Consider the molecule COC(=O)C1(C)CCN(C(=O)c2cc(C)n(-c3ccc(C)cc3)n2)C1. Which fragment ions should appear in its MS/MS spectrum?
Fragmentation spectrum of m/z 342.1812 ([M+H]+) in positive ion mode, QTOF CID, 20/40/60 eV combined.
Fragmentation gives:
big peaks: [199.0881, 342.1819]
mid-size peaks: [155.0614, 156.0692]
small peaks: [103.0550, 130.0660, 144.0816, 282.1612]
